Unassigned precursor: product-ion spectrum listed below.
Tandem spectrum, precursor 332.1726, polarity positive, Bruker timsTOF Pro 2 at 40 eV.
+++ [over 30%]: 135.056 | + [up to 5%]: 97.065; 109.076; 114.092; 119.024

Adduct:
[M+H]+
Neutral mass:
331.1644
m/z 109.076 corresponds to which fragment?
C6H9N2+
The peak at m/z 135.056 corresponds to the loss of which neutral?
C9H15N3O2
Composition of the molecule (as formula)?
C16H21N5O3
How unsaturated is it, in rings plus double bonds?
9
Please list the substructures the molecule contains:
urea; pyridine
Which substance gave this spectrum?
1-[(3-methyl-1,2,4-oxadiazol-5-yl)(oxan-4-yl)methyl]-3-(6-methylpyridin-3-yl)urea
Canonical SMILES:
Cc1ccc(NC(=O)NC(c2nc(C)no2)C2CCOCC2)cn1
